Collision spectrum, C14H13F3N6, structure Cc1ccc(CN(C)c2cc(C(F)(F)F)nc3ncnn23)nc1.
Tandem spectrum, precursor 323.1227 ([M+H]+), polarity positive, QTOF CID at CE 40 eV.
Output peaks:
Mz 77.039 relInt 159
Mz 79.055 relInt 161
Mz 106.066 relInt 1000
Mz 121.077 relInt 25
Mz 135.092 relInt 23
Mz 216.050 relInt 64
Mz 218.065 relInt 133
Mz 239.080 relInt 47
Mz 323.123 relInt 33
